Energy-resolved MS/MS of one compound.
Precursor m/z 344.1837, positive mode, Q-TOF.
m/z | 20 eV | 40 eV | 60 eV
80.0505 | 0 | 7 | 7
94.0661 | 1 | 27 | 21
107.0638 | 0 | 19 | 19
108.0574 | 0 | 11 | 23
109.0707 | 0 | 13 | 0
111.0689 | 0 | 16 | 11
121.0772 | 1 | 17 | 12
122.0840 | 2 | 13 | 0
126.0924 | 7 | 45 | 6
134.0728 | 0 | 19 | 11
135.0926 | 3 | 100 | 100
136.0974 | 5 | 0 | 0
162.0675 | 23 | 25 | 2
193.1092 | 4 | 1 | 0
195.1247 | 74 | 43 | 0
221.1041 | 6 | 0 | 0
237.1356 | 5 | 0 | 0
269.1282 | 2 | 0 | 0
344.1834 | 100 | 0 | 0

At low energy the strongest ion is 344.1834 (C16H22N7O2+), but at high energy 135.0926 (C8H11N2+) outgrows it.
- Precursor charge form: [M+H]+
- Which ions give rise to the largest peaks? 195.1247 C9H15N4O+; 162.0675 C8H8N3O+; 135.0926 C8H11N2+; 134.0728 C7H8N3+; 122.0840 C7H10N2+; 121.0772 C7H9N2+; 108.0574 C5H6N3+; 94.0661 C6H8N+
- What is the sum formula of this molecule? C16H21N7O2
- Output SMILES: n1(C)cc(C2CN(Cc3cc(-c4cnn(C)c4)no3)CC2OC)nn1
